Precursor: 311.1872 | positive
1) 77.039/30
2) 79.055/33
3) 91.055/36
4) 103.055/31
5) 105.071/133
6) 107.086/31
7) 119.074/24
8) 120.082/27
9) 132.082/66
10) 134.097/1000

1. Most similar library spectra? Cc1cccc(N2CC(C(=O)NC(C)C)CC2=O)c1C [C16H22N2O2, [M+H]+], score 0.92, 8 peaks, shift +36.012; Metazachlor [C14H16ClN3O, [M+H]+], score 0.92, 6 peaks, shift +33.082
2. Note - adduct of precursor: [M+H]+
3. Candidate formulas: C18H22N4O (+1.8 ppm), C16H27N2O2P (-3.5 ppm), C15H28F2O2S (+6.8 ppm), C14H28ClFN2O2 (-7.8 ppm), C11H27N4O4P (+9.5 ppm); 24 CHNOPSFCl formulas within 10 ppm
4. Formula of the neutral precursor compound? C18H22N4O
5. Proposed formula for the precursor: C18H23N4O+
6. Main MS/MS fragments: 134.097 C9H12N+, 132.082 C9H10N+, 105.071 C8H9+, 103.055 C8H7+, 91.055 C7H7+
7. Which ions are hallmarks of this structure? 77.039 = phenyl
8. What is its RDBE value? 10
9. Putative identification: N-ethyl-2,4-dimethyl-N-{[3-(1-methyl-1H-pyrazol-4-yl)-1,2-oxazol-5-yl]methyl}aniline
10. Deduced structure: CCN(Cc1cc(-c2cnn(C)c2)no1)c1ccc(C)cc1C
11. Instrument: Bruker timsTOF Pro 2
12. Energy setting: 60 eV
13. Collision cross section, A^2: 179.3
